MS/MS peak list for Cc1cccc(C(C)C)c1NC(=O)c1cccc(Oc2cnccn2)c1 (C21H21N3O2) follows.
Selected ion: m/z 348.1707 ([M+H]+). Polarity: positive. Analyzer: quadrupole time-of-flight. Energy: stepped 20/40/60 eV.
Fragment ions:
>30%:
171.0562, 199.0514, 306.1252
5-30%:
116.0504, 143.0611, 173.0718, 348.1711
<5%:
91.0551, 134.0609, 142.0531
Ion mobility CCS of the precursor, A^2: 188.8
